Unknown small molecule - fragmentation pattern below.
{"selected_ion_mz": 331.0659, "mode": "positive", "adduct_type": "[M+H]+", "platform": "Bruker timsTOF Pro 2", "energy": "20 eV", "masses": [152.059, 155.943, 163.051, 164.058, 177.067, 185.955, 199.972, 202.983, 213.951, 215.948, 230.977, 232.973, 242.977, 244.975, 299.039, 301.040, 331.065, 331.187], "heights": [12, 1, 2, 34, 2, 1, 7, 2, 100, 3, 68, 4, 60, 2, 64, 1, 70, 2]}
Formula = C13H19BrN2O3
Smiles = COC(CNC(=O)c1cc(=O)n(C)cc1Br)C(C)C
Name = 5-bromo-N-(2-methoxy-3-methylbutyl)-1-methyl-2-oxo-1,2-dihydropyridine-4-carboxamide
